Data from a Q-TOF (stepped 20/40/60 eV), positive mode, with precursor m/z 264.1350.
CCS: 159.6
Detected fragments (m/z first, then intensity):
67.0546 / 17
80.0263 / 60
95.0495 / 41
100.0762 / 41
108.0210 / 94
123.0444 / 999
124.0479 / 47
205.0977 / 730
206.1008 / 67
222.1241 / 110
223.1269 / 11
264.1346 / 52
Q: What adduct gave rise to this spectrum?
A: [M+H]+
Q: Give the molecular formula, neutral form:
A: C13H17N3O3
Q: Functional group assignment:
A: amide; furan
Q: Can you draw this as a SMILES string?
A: CCc1occc1-c1nc(C(C)(C)NC(C)=O)no1
